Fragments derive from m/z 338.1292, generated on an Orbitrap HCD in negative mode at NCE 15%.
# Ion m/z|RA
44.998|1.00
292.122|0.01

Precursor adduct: [M+HCOO]-. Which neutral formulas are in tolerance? C13H19N5OS (-0.1 ppm), C10H17F2N5O3 (+3.6 ppm), C10H20FN5O2S (-4.0 ppm); 11 CHNOPSFCl formulas within 5 ppm. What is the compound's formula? C13H19N5OS. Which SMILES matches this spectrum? C(=O)(NCc1cnc(C)s1)NC(C)c1cnn(C)c1C.
